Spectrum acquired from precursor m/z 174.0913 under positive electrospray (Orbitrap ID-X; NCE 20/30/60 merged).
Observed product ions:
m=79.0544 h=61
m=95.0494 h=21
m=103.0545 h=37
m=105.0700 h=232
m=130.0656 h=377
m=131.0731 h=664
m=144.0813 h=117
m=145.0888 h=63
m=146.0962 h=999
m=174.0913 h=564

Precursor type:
[M+H]+
Neutral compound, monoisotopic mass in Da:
173.0841
What's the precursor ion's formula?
C11H12NO+
Peak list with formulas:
146.0962 C10H12N+, 145.0888 C10H11N+, 144.0813 C10H10N+, 131.0731 C9H9N+, 130.0656 C9H8N+
How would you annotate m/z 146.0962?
C10H12N+
Neutral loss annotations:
CO (carbon monoxide) to 146.0962, CH2O (formaldehyde) to 144.0813
Diagnostic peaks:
130.0656 = indolylmethyl (quinolinium)
Determine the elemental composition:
C11H11NO
What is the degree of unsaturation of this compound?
7
What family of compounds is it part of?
Organoheterocyclic compounds / Indoles and derivatives
Biosynthetic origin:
Alkaloids / Tryptophan alkaloids / Simple indole alkaloids
What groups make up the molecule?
aldehyde; benzene ring; indole
What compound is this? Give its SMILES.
c1(C)cccc2c(C=O)cn(C)c12
Which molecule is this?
1,7-dimethyl-1H-indole-3-carbaldehyde
